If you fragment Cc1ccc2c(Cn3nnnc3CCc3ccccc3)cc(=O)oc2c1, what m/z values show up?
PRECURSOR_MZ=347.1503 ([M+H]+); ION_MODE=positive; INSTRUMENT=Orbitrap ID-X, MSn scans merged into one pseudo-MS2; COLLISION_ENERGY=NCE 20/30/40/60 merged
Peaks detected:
(79.0541 18) (C6H7+); (91.0541 9) (C7H7+); (95.0491 11); (103.0541 10) (C8H7+); (105.0698 40) (C8H9+); (115.0541 20) (C9H7+); (117.0698 12) (C9H9+); (161.0597 100) (C10H9O2+)
